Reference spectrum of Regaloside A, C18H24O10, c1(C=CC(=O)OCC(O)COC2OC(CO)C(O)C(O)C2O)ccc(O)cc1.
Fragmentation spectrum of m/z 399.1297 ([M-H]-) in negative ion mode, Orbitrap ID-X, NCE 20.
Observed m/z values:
119.050 8
145.029 22
163.039 100
399.129 77
